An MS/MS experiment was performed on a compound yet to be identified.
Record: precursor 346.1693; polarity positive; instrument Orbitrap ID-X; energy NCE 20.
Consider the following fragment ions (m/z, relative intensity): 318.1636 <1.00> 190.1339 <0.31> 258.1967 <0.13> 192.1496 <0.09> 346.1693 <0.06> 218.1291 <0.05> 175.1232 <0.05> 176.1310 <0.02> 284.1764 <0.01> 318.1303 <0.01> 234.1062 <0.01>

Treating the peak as [M+H]+ leaves a neutral of 346.1693 - 1.0073 = 345.1620 Da.
Within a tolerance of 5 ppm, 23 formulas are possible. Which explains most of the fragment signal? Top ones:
C16H25ClFN3O2 +0.3 ppm, 87%
C15H25FN3O3P +0.8 ppm, 90%
C17H23N5OS -0.9 ppm, 99%
C9H25ClFN9S -1.7 ppm, 91%
Formula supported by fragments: C17H23N5OS, -0.9 ppm, RDBE 9.
Explained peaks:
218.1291 C12H16N3O+, loss of C5H8N2S
192.1496 C11H18N3+, loss of C6H6N2OS
190.1339 C11H16N3+, loss of C6H8N2OS
175.1232 C11H15N2+, loss of C6H9N3OS
In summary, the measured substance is CCCc1nnsc1C(=O)NCC1CCN(c2ccncc2)CC1, of composition C17H23N5OS.
